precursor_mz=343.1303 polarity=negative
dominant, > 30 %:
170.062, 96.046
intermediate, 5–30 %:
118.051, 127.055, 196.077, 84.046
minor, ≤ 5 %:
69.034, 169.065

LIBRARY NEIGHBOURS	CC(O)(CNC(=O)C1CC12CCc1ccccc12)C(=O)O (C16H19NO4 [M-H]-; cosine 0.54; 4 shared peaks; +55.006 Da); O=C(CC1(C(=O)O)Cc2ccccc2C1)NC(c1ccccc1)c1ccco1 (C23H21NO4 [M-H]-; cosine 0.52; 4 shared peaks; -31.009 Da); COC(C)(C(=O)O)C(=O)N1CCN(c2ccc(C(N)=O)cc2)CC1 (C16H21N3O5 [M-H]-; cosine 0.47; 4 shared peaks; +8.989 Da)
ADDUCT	[M-H]-
FORMULA	C18H20N2O5
FRAGMENTS	170.062 C11H8NO-, 118.051 C4H8NO3-, 96.046 C5H6NO-
SMILES	COCC(NC(=O)CCNC(=O)c1ccc2ccccc2c1)C(=O)O
INSTRUMENT	Bruker timsTOF Pro 2
COLLISION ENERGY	40 eV
CCS	181.8
